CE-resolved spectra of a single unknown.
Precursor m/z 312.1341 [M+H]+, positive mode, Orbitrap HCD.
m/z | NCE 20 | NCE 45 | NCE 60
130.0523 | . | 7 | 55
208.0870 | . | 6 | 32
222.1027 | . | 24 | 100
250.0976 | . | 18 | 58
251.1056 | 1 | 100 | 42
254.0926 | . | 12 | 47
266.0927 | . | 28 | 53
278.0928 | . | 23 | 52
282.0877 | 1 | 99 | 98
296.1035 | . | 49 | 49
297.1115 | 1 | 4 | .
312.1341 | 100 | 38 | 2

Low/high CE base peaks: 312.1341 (C17H18N3O3+) / 222.1027 (C14H12N3+).
Q: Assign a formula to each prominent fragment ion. 296.1035 C16H14N3O3+, 282.0877 C15H12N3O3+, 278.0928 C16H12N3O2+, 266.0927 C15H12N3O2+, 254.0926 C14H12N3O2+, 250.0976 C15H12N3O+, 222.1027 C14H12N3+, 130.0523 C8H6N2+. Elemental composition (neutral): C17H17N3O3. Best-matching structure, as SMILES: COc1cc(Nc2ncnc3ccccc23)cc(OC)c1OC.
